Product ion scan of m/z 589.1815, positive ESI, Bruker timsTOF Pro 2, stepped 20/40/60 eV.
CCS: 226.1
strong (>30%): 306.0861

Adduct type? [2M+Na]+
Neutral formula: C15H13N3O3
